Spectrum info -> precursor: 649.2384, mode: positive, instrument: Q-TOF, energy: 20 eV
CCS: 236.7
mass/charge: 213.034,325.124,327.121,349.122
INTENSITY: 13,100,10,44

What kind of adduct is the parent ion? [2M+H]+. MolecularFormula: C15H20N2O4S. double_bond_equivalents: 7.
